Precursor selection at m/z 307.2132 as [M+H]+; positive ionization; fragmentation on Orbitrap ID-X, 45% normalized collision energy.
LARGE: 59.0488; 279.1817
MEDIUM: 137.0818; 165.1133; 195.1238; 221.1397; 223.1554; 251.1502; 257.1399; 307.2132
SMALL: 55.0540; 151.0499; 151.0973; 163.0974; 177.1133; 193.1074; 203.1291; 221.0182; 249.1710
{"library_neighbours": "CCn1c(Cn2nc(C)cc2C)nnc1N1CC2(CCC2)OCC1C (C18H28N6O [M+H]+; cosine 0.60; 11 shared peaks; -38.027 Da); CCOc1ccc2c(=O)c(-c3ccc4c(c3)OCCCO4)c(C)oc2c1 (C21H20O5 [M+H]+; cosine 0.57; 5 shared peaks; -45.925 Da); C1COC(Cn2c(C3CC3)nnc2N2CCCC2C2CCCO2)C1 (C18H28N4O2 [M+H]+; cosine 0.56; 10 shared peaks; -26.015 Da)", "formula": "C16H26N4O2", "smiles": "COCCn1c(C2CCC2)nnc1N1CCOC2(CCC2)C1"}
